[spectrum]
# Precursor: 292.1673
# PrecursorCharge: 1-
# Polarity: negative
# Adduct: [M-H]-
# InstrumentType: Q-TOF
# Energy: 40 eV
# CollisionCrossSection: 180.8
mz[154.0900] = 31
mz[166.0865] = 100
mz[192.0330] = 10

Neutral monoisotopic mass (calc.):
293.1739
Neutral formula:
C15H23N3O3
Substance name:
(3aS,6aR)-2-[(3-butyl-1,2,4-oxadiazol-5-yl)methyl]-octahydrocyclopenta[c]pyrrole-3a-carboxylic acid
Canonical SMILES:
CCCCc1noc(CN2CC3CCCC3(C(=O)O)C2)n1
